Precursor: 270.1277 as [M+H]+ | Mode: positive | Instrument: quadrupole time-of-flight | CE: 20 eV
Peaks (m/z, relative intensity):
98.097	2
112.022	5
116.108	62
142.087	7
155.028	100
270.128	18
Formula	C12H19N3O2S
Smiles	O=C(NCCc1nccs1)N1CCCC(CO)C1
